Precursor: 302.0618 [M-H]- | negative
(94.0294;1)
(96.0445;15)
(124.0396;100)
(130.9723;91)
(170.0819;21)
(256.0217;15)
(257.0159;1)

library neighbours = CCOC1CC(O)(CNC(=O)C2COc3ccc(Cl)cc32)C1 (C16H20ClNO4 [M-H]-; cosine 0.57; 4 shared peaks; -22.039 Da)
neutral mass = 303.0696
candidate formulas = C11H20ClF2NS2 (-1.0 ppm), C8H19Cl2N5OS (+1.1 ppm), C13H18ClNO3S (-1.7 ppm), C8H18NO9P (-9.4 ppm); 56 CHNOPSFCl formulas within 10 ppm
formula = C13H18ClNO3S
precursor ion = C13H17ClNO3S-
fragments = 170.0819 C8H12NO3-; 130.9723 C5H4ClS-; 124.0396 C6H6NO2-
smiles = CCOC1CC(O)(CNC(=O)c2scc(C)c2Cl)C1
instrument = Bruker timsTOF Pro 2
collision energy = stepped 20/40/60 eV
ccs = 173.8
